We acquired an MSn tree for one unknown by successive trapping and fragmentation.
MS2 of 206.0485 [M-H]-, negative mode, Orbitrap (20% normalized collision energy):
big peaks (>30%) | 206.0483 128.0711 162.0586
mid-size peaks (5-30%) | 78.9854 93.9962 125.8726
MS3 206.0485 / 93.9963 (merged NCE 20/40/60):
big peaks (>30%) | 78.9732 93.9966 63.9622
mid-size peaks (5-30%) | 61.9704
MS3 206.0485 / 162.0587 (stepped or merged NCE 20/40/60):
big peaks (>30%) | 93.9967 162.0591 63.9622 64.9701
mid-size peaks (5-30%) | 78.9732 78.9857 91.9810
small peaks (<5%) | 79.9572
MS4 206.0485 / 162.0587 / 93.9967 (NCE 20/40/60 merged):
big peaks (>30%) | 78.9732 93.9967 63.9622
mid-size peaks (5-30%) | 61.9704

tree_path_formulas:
C7H12NO4S-, minus C6H8O2 gives CH4NO2S-
C7H12NO4S-, minus CO2 gives C6H12NO2S-, minus C5H8 gives CH4NO2S-
1. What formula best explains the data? C7H13NO4S
2. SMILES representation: CS(=O)(=O)N1CCC(C(=O)O)CC1
